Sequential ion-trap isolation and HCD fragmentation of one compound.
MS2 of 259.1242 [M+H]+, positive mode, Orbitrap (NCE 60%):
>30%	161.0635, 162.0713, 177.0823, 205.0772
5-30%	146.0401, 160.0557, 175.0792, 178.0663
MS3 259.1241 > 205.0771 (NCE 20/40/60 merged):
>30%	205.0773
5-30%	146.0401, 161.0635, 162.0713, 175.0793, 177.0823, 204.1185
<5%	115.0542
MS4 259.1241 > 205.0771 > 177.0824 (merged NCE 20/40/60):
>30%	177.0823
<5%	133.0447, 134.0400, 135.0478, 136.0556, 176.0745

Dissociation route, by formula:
C15H16FN2O+ -(C4H6)-> C11H10FN2O+ -(CO)-> C10H10FN2+
Give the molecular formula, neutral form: C15H15FN2O. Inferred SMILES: Cc1cc(C(=O)NCC2CC2)c2ccc(F)cc2n1.
